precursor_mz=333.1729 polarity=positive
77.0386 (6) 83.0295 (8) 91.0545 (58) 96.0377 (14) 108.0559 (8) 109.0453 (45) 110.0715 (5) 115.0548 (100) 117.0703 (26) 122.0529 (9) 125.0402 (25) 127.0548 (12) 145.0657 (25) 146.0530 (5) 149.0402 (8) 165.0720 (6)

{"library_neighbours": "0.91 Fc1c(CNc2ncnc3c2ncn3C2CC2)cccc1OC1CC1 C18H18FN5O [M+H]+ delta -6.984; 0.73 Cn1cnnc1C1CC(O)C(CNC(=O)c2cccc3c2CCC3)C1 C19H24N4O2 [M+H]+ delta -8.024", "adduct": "[M+H]+", "formula": "C17H21FN4O2", "precursor_ion": "C17H22FN4O2+", "diagnostic_ions": "109.0453 = fluorobenzyl; 91.0545 = benzyl/tropylium; 77.0386 = phenyl", "smiles": "Fc1c(CNCC2CCC(c3ncn[nH]3)O2)cccc1OC1CC1", "instrument": "Bruker timsTOF Pro 2", "collision_energy": "60 eV", "ccs": "179.1"}
